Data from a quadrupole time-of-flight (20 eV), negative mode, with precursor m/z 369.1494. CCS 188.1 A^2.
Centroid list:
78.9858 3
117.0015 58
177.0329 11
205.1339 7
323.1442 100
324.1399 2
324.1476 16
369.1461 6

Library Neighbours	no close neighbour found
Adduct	[M+HCOO]-
Candidate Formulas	C16H24N2O3S (+1.3 ppm), C15H26ClFO4 (+2.6 ppm), C14H26FO5P (+3.1 ppm); 40 CHNOPSFCl formulas within 10 ppm
Formula	C16H24N2O3S
Rdbe	6
Smiles	N(C(=O)NC(C)Cc1cc(C)cc(C)c1)C1CCS(=O)(=O)C1
Name	1-[1-(3,5-dimethylphenyl)propan-2-yl]-3-(1,1-dioxo-1lambda6-thiolan-3-yl)urea
